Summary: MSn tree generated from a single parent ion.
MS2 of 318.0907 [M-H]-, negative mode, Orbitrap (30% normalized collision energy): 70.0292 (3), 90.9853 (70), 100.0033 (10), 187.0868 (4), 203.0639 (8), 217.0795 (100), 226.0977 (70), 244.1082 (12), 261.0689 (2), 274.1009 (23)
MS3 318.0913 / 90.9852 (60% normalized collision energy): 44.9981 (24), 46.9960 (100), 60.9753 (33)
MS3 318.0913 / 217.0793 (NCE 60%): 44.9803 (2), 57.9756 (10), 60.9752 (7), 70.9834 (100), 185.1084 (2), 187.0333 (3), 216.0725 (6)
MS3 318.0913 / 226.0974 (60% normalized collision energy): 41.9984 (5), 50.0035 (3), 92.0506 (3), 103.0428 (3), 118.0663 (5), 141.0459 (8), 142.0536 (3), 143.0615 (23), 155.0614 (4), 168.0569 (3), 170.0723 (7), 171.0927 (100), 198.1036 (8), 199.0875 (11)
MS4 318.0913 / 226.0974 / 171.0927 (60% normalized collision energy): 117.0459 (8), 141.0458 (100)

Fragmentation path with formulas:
C15H16N3O3S-, minus C3H3NO3 gives C12H13N2S-
Q: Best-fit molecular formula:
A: C15H17N3O3S
Q: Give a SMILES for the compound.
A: N#Cc1cc2c(nc1SCC(=O)NCC(=O)O)CCCCC2
